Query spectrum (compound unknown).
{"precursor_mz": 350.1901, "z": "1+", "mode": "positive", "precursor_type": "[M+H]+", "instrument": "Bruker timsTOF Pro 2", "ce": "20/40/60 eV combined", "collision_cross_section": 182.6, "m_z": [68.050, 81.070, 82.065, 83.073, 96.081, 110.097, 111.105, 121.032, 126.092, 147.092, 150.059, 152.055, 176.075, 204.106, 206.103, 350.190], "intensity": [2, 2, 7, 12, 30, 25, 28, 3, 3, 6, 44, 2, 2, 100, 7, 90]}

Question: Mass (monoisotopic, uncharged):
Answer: 349.1824
Question: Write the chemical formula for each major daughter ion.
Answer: 204.106 C9H18NO2S+, 150.059 C5H12NO2S+, 147.092 C9H11N2+, 111.105 C7H13N+, 110.097 C7H12N+, 96.081 C6H10N+, 83.073 C5H9N+, 82.065 C5H8N+
Question: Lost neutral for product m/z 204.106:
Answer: C9H10N2
Question: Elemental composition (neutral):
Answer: C18H27N3O2S
Question: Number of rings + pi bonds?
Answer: 7
Question: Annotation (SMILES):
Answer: CCc1nc2ccccc2n1C1CCN(CCS(=O)(=O)CC)CC1
